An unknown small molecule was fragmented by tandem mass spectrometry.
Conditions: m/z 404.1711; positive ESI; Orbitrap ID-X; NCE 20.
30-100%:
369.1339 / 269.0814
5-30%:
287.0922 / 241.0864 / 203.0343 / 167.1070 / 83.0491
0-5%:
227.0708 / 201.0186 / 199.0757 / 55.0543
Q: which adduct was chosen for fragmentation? [M+NH4]+. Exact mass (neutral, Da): 386.1366. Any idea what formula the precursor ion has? C21H26NO7+. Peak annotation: 369.1339 C21H21O6+; 269.0814 C16H13O4+; 167.1070 C10H15O2+. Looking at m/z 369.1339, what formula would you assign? C21H21O6+. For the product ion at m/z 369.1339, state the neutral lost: H5NO. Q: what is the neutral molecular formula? C21H22O7. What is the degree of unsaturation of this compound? 11. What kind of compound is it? Furanocoumarins. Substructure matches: ester; alcohol; benzene ring; furan. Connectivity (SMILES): CC=C(C)C(=O)OC(COc1c2occc2cc2ccc(=O)oc12)C(C)(C)O. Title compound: Tomasin.
